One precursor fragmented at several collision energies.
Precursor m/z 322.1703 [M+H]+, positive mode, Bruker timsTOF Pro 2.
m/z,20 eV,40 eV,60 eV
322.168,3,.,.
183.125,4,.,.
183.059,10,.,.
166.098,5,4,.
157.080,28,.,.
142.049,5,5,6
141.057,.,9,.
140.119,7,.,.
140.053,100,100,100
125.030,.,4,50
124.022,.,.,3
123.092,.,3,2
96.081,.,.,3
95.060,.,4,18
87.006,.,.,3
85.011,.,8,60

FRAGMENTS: 157.080 C7H13N2S+; 140.053 C7H10NS+; 125.030 C6H7NS+; 95.060 C5H7N2+
FORMULA: C15H23N5OS
SMILES: C(=O)(NCCCc1cnn(C)c1)NC(C)c1csc(CC)n1
NAME: 3-[1-(2-ethyl-1,3-thiazol-4-yl)ethyl]-1-[3-(1-methyl-1H-pyrazol-4-yl)propyl]urea
